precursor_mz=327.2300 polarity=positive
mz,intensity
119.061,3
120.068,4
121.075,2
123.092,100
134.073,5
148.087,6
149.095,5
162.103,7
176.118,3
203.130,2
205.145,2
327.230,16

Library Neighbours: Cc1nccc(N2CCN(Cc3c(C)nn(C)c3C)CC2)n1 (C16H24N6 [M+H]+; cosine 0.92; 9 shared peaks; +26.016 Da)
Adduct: [M+H]+
Neutral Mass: 326.2219
Candidate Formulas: C18H26N6 (+2.5 ppm), C10H30N8O2S (+4.5 ppm), C17H30N2O4 (+6.6 ppm); 18 CHNOPSFCl formulas within 10 ppm
Formula: C18H26N6
Precursor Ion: C18H27N6+
Smiles: Cc1nn(C)c(C)c1CN1CCN(c2ccnc(C3CC3)n2)CC1
Name: 2-cyclopropyl-4-{4-[(1,3,5-trimethyl-1H-pyrazol-4-yl)methyl]piperazin-1-yl}pyrimidine
Instrument: Bruker timsTOF Pro 2
Collision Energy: stepped 20/40/60 eV
Ccs: 190.6
